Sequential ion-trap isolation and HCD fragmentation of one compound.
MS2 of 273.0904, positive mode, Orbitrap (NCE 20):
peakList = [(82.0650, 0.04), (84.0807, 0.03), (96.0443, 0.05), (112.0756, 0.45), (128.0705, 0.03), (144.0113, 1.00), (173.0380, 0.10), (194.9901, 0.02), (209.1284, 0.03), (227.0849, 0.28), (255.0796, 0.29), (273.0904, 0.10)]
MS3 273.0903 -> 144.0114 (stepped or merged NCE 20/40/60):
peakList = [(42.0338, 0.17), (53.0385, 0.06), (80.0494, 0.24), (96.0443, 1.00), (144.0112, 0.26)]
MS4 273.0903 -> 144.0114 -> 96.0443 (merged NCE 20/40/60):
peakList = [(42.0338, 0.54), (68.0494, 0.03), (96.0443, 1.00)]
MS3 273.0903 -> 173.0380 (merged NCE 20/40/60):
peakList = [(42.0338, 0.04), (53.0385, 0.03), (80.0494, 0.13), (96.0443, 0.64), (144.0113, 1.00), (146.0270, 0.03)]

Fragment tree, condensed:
C11H17N2O4S+ -(C6H11NO2)-> C5H6NO2S+ -(OS)-> C5H6NO+
C11H17N2O4S+ -(C5H8O2)-> C6H9N2O2S+
How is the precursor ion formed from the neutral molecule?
[M+H]+
What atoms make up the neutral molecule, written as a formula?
C11H16N2O4S
What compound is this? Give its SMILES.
Cn1ccc(S(=O)(=O)N2CCC(C(=O)O)CC2)c1
Name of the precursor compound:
1-[(1-methyl-1H-pyrrol-3-yl)sulfonyl]piperidine-4-carboxylic acid
